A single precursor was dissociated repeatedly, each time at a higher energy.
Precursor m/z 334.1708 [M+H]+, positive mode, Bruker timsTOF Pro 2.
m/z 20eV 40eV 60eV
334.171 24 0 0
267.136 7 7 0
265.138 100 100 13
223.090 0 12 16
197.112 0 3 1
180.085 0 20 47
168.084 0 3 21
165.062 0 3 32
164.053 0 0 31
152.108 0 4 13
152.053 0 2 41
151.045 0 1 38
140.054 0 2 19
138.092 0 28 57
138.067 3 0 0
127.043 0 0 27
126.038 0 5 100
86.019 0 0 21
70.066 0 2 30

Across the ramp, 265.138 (C14H21N2OS+) is the base peak at the low end and 126.038 (C6H8NS+) at the high end.
FORMULA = C16H23N5OS
SMILES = n1cncn1CCCC(=O)N1CCCC(c2nc(C)c(C)s2)C1
NAME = 1-[3-(4,5-dimethyl-1,3-thiazol-2-yl)piperidin-1-yl]-4-(1H-1,2,4-triazol-1-yl)butan-1-one
